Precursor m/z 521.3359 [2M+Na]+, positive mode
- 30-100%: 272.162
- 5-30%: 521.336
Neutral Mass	249.1729
Formula	C15H23NO2
Instrument	Bruker timsTOF Pro 2
Collision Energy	20 eV
Ccs	239.9
